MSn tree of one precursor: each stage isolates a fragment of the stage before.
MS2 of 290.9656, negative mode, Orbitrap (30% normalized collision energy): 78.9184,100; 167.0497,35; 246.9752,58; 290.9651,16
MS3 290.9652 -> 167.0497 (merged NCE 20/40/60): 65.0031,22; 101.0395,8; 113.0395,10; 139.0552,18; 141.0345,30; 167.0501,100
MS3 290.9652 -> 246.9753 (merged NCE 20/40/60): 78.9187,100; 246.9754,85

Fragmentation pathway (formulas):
C13H8BrO3- -(CHBrO2)-> C12H7O-
C13H8BrO3- -(CO2)-> C12H8BrO-
Q: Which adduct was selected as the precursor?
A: [M-H]-
Q: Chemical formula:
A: C13H9BrO3
Q: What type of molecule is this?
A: Biphenyls and derivatives
Q: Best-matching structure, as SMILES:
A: c1ccc(-c2cc(Br)c(O)c(C(=O)O)c2)cc1
